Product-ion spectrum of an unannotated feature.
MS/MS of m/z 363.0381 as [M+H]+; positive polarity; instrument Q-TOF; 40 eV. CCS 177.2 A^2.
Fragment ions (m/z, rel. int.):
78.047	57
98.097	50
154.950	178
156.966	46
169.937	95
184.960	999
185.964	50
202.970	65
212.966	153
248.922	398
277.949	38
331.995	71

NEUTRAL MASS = 362.0300
PRECURSOR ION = C13H20BrN2O3S+
FRAGMENTS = 331.995 C12H15BrNO3S+; 248.922 C7H6BrO3S+; 184.960 C7H6BrO+; 169.937 C6H3BrO+; 156.966 C6H6Br+; 154.950 C6H4Br+; 98.097 C6H12N+; 78.047 C6H6+
NEUTRAL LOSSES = CH5N (methylamine) to 331.995
FORMULA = C13H19BrN2O3S
RDBE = 5
GROUPS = methoxy; secondary amine; sulfonamide; benzene ring; pyrrolidine; aryl bromide
SMILES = CNCC1CCCN1S(=O)(=O)c1ccc(Br)c(OC)c1
